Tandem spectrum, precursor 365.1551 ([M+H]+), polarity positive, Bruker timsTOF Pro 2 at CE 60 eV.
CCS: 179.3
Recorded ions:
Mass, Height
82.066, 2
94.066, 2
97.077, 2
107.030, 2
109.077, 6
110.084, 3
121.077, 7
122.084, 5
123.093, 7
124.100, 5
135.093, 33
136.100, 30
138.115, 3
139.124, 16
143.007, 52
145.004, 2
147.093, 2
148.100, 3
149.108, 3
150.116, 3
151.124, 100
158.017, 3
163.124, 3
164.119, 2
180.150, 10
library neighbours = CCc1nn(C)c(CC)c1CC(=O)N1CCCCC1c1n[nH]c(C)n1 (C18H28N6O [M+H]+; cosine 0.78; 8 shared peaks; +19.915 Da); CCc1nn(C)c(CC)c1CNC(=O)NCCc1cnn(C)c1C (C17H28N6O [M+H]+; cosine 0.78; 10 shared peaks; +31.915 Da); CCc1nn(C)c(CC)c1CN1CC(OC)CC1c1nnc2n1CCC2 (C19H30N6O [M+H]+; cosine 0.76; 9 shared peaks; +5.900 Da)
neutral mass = 364.1466
formula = C18H22ClFN4O
precursor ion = C18H23ClFN4O+
fragments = 143.007 C7H5ClF+; 139.124 C8H15N2+; 124.100 C7H12N2+; 110.084 C6H10N2+
smiles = CC(C)c1nc2c(n1C)CCN(C(=O)NCc1ccc(F)c(Cl)c1)C2
